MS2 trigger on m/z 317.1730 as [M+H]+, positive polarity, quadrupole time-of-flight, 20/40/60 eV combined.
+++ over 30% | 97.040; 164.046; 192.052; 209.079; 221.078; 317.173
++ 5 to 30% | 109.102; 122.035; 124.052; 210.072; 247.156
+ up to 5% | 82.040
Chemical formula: C15H20N6O2. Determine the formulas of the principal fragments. 221.078 C8H9N6O2+; 209.079 C7H9N6O2+; 192.052 C7H6N5O2+; 124.052 C5H6N3O+; 97.040 C4H5N2O+. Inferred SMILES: n1nc(C(=O)NCCC2=CCCCC2)cn1Cc1noc(C)n1.
